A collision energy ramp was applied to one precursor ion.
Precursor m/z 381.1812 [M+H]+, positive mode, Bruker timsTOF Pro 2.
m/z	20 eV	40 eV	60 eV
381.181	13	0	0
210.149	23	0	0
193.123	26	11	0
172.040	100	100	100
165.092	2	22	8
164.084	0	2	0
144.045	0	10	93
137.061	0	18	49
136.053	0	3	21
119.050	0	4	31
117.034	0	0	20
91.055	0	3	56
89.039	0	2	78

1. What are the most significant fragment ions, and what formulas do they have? 210.149 C12H20NO2+; 193.123 C12H17O2+; 172.040 C10H6NO2+; 165.092 C10H13O2+; 144.045 C9H6NO+; 137.061 C8H9O2+; 136.053 C8H8O2+; 119.050 C8H7O+
2. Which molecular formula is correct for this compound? C22H24N2O4
3. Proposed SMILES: CCOc1ccc(CCNC(=O)c2c[nH]c(=O)c3ccccc23)cc1OCC
